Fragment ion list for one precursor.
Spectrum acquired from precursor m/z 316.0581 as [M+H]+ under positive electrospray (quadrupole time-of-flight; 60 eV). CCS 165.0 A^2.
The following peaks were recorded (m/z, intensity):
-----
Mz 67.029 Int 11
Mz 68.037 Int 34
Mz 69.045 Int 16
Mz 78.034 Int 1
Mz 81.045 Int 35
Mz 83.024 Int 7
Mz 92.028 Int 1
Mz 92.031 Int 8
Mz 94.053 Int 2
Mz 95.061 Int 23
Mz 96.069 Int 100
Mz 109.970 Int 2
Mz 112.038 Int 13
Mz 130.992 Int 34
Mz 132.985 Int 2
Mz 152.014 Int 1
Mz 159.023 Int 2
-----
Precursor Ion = C9H13F3N3O4S+
Fragments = 112.038 C3H5F3N+, 96.069 C5H8N2+, 92.031 C3H4F2N+, 81.045 C4H5N2+, 69.045 C3H5N2+, 68.037 C3H4N2+, 67.029 C3H3N2+
Formula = C9H12F3N3O4S
Groups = carboxylic acid, sulfonamide, pyrazole, trifluoromethyl
Smiles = CCn1cc(S(=O)(=O)NC(CC(F)(F)F)C(=O)O)cn1
